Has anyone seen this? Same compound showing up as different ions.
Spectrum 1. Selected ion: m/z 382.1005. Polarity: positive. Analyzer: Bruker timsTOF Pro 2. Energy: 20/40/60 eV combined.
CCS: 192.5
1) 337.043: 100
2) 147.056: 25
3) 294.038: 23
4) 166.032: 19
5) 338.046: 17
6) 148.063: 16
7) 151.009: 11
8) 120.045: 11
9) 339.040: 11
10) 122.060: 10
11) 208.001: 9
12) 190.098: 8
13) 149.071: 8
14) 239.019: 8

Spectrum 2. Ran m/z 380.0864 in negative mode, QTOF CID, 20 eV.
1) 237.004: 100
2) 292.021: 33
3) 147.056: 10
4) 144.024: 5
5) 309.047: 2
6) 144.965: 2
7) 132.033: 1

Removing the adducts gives 381.0932 from 382.1005 as [M+H]+, 381.0937 from 380.0864 as [M-H]-.
1. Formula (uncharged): C15H19N5O3S2
2. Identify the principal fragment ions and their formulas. from the [M+H]+ precursor, 337.043 C13H13N4O3S2+; 294.038 C12H12N3O2S2+; 208.001 C8H6N3S2+; 122.060 C7H8NO+; 120.045 C7H6NO+
3. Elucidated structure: C(C)NC(=O)NC(=O)C(C)Sc1nnc(Nc2ccccc2OC)s1
4. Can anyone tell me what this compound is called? 3-ethyl-1-[2-({5-[(2-methoxyphenyl)amino]-1,3,4-thiadiazol-2-yl}sulfanyl)propanoyl]urea
